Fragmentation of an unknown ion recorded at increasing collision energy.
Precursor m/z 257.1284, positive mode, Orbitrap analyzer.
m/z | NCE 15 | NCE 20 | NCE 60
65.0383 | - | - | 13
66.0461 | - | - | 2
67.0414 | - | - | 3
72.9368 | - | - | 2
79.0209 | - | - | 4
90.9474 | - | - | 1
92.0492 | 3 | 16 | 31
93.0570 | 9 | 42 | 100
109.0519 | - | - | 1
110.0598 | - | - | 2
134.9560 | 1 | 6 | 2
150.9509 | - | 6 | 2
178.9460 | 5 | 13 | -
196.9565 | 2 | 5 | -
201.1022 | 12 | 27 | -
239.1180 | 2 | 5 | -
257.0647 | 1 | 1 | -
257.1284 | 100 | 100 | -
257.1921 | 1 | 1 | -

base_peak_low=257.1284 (C15H17N2O2+); base_peak_high=93.0570 (C6H7N+)
ADDUCT	[M+H]+
FRAGMENTS	201.1022 C12H13N2O+, 93.0570 C6H7N+, 92.0492 C6H6N+, 65.0383 C5H5+
FORMULA	C15H16N2O2
SMILES	CCC(=O)Nc1cccc(OCc2cccnc2)c1
